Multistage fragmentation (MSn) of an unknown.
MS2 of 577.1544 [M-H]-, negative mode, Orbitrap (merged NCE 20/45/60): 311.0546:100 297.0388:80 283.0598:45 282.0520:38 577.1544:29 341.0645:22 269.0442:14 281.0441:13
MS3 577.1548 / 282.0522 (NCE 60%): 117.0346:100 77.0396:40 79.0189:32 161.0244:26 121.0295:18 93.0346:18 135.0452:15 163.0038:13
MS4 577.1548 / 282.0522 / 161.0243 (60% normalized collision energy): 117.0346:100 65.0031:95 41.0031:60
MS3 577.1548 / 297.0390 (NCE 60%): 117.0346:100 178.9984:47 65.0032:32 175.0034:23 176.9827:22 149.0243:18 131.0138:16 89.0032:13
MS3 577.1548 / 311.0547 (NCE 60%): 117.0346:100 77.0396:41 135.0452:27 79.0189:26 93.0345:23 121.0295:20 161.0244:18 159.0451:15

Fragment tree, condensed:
C27H29O14-, minus C11H19O9 gives C16H10O5-
C27H29O14-, minus C11H20O8 gives C16H9O6-
C27H29O14-, minus C10H18O8 gives C17H11O6-
Q: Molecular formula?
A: C27H30O14
Q: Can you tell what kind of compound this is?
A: Phenylpropanoids and polyketides > Flavonoids > Flavonoid glycosides
Q: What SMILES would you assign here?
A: OC1C(CO)OC(c2c(OC3OC(C)C(O)C(O)C3O)cc(O)c3c(=O)cc(-c4ccc(O)cc4)oc23)C(O)C1O
